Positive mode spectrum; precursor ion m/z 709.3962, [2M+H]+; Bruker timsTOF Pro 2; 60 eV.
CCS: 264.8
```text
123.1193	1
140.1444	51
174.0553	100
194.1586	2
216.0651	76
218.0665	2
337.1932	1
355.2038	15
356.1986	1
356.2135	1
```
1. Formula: C21H26N2O3
2. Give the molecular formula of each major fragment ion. 216.0651 C12H10NO3+; 174.0553 C10H8NO2+; 140.1444 C9H18N+
3. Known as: 2-[3-(decahydroquinolin-1-yl)-3-oxopropyl]-5-methyl-2,3-dihydro-1H-isoindole-1,3-dione
4. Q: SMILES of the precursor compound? c12cc(C)ccc1C(=O)N(CCC(=O)N1CCCC3CCCCC31)C2=O
